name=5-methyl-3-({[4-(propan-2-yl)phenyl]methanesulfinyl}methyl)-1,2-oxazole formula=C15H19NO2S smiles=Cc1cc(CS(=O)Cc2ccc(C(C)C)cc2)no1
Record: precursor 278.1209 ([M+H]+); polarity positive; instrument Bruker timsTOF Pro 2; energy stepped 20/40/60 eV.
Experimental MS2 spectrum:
30-100%	133.104 105.071 [C8H9+] 133.099 [C10H13+]
5-30%	91.055 [C7H7+] 131.089 117.070 [C9H9+] 93.071 [C7H9+] 77.041
CCS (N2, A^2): 165.8
